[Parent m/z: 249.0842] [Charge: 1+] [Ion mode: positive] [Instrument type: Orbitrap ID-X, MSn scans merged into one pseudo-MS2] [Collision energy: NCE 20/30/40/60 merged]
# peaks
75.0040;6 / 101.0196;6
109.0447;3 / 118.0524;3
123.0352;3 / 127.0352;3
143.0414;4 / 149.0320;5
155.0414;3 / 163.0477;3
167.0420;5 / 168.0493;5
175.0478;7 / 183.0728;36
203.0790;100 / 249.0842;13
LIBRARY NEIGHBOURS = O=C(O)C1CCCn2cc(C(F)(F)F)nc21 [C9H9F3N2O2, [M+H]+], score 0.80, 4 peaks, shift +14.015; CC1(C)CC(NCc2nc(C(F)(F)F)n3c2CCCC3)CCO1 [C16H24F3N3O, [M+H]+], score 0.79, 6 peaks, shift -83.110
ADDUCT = [M+H]+
FORMULA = C10H11F3N2O2
FRAGMENTS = 203.0790 C9H10F3N2+, 183.0728 C9H9F2N2+, 175.0478 C7H6F3N2+
SMILES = CC(C(=O)O)n1nc(C(F)(F)F)cc1C1CC1
